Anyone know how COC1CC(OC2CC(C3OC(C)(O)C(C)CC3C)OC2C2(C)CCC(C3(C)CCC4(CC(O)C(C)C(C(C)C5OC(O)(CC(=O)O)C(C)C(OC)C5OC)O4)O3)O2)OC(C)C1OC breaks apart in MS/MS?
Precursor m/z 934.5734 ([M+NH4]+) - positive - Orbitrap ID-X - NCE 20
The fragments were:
# LARGE (above 30% of base peak)
393.2635,629.4044
# MEDIUM (5-30%)
181.1220,375.2526,551.3571,433.2948,597.3789,159.1012,127.0746,405.2636,59.0488,199.1317
# SMALL (below 5%)
421.2583
